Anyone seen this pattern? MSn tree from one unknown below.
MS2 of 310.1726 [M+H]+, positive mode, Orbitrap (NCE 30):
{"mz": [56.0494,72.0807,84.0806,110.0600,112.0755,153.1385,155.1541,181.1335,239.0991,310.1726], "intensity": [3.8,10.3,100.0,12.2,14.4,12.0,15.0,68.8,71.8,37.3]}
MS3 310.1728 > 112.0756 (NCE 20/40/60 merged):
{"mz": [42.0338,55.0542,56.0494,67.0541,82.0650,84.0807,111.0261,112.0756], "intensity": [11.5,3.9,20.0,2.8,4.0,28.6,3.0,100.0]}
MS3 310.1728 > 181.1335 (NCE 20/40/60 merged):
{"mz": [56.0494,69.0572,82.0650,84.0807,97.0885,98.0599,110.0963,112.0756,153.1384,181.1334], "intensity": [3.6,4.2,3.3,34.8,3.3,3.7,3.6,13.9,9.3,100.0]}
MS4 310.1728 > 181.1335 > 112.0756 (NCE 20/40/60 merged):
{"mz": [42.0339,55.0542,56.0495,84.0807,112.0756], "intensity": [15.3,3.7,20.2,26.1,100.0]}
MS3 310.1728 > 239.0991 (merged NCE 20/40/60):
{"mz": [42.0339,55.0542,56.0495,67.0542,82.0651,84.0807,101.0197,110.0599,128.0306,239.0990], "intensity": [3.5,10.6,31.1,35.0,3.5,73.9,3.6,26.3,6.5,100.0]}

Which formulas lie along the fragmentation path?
C16H22F2N3O+ -(C10H12F2N2)-> C6H10NO+
C16H22F2N3O+ -(C6H5F2N)-> C10H17N2O+ -(C4H7N)-> C6H10NO+
C16H22F2N3O+ -(C4H9N)-> C12H13F2N2O+
Question: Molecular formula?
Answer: C16H21F2N3O
Question: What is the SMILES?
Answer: O=C(Nc1cc(F)ccc1F)N1CCCC(N2CCCC2)C1
